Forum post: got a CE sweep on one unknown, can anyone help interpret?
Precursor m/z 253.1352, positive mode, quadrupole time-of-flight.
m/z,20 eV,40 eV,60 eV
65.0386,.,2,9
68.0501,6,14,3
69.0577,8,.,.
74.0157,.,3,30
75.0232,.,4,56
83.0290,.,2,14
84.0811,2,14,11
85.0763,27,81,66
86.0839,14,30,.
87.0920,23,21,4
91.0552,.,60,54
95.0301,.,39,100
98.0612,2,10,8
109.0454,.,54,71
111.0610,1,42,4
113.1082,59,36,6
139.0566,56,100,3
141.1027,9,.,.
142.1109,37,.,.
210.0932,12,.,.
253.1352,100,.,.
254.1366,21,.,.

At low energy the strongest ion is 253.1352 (C13H18FN2O2+), but at high energy 95.0301 (C6H4F+) outgrows it.
ADDUCT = [M+H]+
FRAGMENTS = 210.0932 C11H13FNO2+; 142.1109 C7H14N2O+; 139.0566 C8H8FO+; 113.1082 C6H13N2+; 111.0610 C7H8F+; 109.0454 C7H6F+; 95.0301 C6H4F+; 87.0920 C4H11N2+
FORMULA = C13H17FN2O2
SMILES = CC(Oc1ccccc1F)C(=O)N1CCNCC1
NAME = 2-(2-fluorophenoxy)-1-(piperazin-1-yl)propan-1-one
